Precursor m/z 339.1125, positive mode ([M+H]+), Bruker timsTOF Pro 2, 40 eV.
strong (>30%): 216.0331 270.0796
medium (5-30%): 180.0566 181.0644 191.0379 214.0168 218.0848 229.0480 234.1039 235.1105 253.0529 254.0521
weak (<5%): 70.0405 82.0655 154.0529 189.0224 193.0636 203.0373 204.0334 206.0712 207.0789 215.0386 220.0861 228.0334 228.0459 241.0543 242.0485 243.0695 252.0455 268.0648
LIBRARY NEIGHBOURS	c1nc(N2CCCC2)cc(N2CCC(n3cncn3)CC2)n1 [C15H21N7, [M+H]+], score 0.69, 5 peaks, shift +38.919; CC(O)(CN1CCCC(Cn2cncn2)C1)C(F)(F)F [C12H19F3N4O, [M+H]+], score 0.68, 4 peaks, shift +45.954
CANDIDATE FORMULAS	C10H21ClF2N2O6 (-1.2 ppm), C17H15ClN6 (+1.6 ppm), C11H22ClF3N2O2S (+2.8 ppm), C11H17ClF2N6O2 (-5.1 ppm), C8H18ClF3N6O3 (-8.5 ppm); 81 CHNOPSFCl formulas within 10 ppm
FORMULA	C17H15ClN6
FRAGMENTS	270.0796 C15H13ClN3+; 253.0529 C15H10ClN2+; 235.1105 C15H13N3+; 234.1039 C15H12N3+; 216.0331 C11H7ClN3+
SMILES	N#Cc1cnc2ccc(Cl)cc2c1N1CCC(n2cncn2)CC1
